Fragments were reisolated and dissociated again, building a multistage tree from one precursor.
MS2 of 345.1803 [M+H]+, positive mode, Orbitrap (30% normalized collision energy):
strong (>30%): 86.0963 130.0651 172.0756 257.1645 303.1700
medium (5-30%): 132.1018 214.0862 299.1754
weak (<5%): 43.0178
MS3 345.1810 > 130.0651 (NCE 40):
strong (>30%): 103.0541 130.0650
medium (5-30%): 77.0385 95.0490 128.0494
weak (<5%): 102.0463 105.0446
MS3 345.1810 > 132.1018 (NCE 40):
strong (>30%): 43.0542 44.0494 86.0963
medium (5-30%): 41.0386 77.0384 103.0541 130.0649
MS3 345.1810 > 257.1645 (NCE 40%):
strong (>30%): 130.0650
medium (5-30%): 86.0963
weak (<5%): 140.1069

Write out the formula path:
C19H25N2O4+ -(C10H17NO4)-> C9H8N+
C19H25N2O4+ -(C13H11NO2)-> C6H14NO2+
C19H25N2O4+ -(C3H4O3)-> C16H21N2O+
{"formula": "C19H24N2O4", "class": "Amino acids, peptides, and analogues", "smiles": "c1(C(C)=O)cn(CCC(=O)NC(CC(C)C)C(=O)O)c2ccccc12"}
